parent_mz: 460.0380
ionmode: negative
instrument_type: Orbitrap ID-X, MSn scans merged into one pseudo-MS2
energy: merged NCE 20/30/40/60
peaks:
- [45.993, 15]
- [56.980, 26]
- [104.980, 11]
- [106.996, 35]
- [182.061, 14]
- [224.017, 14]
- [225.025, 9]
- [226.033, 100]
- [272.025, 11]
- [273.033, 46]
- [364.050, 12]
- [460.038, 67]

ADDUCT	[M-H]-
FORMULA	C18H15N5O6S2
CLASS	Benzene and substituted derivatives / Benzenesulfonamides
SMILES	COc1nccnc1NS(=O)(=O)c1ccc(NC(=O)C=Cc2ccc([N+](=O)[O-])s2)cc1
NAME	Necrosulfonamide
